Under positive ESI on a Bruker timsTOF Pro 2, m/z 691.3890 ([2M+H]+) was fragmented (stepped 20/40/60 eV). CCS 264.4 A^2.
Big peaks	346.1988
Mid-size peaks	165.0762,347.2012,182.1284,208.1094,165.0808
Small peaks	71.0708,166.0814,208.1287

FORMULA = C16H23N7O2
FRAGMENTS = 346.1988 C16H24N7O2+, 208.1094 C10H14N3O2+, 182.1284 C9H16N3O+, 165.0762 C7H9N4O+
GROUPS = urea; pyrrolidine; pyrimidine
SMILES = CC(C)c1nc(C2CCCN2C(=O)Nc2cnc(N(C)C)nc2)no1
